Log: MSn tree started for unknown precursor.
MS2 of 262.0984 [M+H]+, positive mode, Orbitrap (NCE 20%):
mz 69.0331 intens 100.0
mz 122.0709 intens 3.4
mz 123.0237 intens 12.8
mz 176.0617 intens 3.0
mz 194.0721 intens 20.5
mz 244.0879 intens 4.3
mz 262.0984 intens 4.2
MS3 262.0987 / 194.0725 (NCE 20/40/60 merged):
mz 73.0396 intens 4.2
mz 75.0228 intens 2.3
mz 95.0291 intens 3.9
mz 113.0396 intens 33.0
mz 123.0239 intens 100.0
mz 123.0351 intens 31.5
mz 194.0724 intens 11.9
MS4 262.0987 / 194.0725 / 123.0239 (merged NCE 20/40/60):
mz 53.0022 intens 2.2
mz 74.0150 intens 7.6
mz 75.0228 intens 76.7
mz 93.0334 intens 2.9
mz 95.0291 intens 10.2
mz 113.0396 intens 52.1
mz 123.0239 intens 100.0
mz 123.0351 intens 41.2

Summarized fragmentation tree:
C13H13FN3O2+, minus C4H4O gives C9H9FN3O+
Question: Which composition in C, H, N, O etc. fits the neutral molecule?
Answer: C13H12FN3O2
Question: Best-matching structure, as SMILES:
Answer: n1c(CNC(=O)C2CC2)noc1-c1ccc(F)cc1
Question: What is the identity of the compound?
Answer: N-{[5-(4-fluorophenyl)-1,2,4-oxadiazol-3-yl]methyl}cyclopropanecarboxamide
